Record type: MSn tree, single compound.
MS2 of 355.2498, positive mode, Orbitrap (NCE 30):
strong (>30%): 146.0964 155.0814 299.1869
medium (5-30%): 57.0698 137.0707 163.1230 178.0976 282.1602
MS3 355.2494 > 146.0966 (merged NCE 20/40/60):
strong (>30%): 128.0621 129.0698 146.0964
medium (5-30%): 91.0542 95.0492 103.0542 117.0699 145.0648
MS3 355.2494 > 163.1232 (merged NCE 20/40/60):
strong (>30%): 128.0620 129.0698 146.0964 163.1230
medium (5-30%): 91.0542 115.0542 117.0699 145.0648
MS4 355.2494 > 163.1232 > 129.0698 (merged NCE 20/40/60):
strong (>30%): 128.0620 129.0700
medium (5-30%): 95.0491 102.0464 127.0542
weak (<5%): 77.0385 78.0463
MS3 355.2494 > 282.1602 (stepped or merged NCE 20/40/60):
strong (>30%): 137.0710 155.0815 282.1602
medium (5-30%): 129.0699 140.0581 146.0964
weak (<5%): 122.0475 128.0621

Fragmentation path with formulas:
C21H31N4O+ -(C11H19N3O)-> C10H12N+
C21H31N4O+ -(C11H16N2O)-> C10H15N2+ -(H6N2)-> C10H9+
C21H31N4O+ -(C4H11N)-> C17H20N3O+
What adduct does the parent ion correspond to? [M+H]+
Formula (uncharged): C21H30N4O
Best-matching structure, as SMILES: CC(C)c1cc(C(=O)N2CC(N)C(c3ccccc3)C2)nn1C(C)(C)C
